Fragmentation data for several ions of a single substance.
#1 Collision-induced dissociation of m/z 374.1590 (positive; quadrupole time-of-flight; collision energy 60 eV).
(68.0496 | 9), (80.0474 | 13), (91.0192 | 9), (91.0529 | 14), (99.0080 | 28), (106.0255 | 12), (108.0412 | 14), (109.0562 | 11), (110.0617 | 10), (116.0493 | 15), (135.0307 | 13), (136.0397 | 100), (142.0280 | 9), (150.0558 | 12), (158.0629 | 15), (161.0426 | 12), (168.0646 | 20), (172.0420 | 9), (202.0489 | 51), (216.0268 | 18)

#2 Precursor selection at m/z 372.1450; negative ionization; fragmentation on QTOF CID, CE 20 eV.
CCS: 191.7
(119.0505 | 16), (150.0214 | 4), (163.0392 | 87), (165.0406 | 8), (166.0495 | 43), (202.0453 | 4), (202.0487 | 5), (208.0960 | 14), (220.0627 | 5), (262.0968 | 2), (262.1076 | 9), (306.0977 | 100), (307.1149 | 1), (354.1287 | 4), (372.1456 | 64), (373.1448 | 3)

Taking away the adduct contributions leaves 373.1517 from 374.1590 as [M+H]+; 373.1523 from 372.1450 as [M-H]-.
Formula	C20H23NO6
Fragments	from the [M+H]+ precursor, 202.0489 C11H8NO3+; 168.0646 C8H10NO3+; 136.0397 C7H6NO2+; 116.0493 C8H6N+; 99.0080 C4H3O3+
Smiles	C(=O)(O)C1C2C=CC(C2)C1C(=O)Nc1cc(C(=O)OC)ccc1OC(C)C
